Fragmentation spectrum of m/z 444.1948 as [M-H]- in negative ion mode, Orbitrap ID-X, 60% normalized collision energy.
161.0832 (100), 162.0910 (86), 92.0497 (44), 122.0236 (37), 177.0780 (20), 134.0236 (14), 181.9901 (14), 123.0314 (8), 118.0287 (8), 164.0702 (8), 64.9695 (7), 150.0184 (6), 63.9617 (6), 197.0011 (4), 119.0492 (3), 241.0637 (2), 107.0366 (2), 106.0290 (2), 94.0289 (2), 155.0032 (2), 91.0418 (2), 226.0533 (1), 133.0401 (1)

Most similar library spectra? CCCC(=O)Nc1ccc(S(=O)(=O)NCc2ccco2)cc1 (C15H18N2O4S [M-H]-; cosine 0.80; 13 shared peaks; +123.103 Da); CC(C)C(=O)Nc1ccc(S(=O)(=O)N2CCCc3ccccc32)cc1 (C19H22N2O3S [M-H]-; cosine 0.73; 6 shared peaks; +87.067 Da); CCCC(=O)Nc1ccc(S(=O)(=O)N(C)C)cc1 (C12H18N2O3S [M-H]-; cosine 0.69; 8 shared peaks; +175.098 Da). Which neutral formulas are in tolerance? C15H30ClF2N7O4 (+1.1 ppm), C23H28FN3O5 (+1.7 ppm), C18H29ClF5N5 (-2.4 ppm), C23H31N3O4S (-3.3 ppm), C31H27NO2 (-4.7 ppm); 69 CHNOPSFCl formulas within 5 ppm. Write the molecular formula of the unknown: C23H31N3O4S. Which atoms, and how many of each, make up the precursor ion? C23H30N3O4S-. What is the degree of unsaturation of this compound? 10. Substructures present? amide, tertiary amine, sulfonamide, benzene ring, morpholine. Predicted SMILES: CC(C)C(=O)Nc1ccc(S(=O)(=O)NCCCN2CCOC(c3ccccc3)C2)cc1.
